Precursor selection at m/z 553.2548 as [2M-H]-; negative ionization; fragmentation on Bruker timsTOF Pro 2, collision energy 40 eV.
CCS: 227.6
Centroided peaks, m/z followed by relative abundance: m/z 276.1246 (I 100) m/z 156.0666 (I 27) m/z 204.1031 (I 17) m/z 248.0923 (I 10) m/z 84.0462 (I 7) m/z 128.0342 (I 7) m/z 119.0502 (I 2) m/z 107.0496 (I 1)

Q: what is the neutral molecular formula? C15H19NO4. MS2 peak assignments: 276.1246 C15H18NO4-, 248.0923 C13H14NO4-, 204.1031 C12H14NO2-, 128.0342 C5H6NO3-, 84.0462 C4H6NO-. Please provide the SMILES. CCOc1cc(C)ccc1CNC(=O)C1CC1C(=O)O. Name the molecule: 2-{[(2-ethoxy-4-methylphenyl)methyl]carbamoyl}cyclopropane-1-carboxylic acid.
